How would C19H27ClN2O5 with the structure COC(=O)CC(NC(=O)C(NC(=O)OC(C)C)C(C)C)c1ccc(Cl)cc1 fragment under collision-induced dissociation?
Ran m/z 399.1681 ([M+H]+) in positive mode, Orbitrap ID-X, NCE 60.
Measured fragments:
55.0540/15%
72.0804/54%
91.0539/4%
98.0597/28%
116.0703/44%
137.0151/2%
140.0260/7%
155.0255/100%
165.0100/10%
197.0363/2%
